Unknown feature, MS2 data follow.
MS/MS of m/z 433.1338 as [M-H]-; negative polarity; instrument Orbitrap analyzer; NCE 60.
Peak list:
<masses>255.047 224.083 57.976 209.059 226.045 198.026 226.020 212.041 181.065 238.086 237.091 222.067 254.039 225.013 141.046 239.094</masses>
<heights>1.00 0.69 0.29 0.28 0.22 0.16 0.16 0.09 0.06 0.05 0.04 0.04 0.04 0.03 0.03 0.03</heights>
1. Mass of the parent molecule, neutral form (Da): 434.1413
2. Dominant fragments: 254.039 C13H8N3OS-, 226.045 C12H8N3S-, 226.020 C12H6N2OS-, 225.013 C12H5N2OS-, 224.083 C13H10N3O-, 222.067 C13H8N3O-, 209.059 C12H7N3O-, 57.976 CNS-
3. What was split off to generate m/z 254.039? C10H13NO2
4. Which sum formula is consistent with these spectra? C23H22N4O3S
5. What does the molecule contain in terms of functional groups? amide, methoxy, thioether, benzene ring, pyrimidine
6. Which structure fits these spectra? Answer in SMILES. c1ccc(CNC(=O)CSc2nc3c(-c4ccccc4)c[nH]c3c(=O)n2C)c(OC)c1
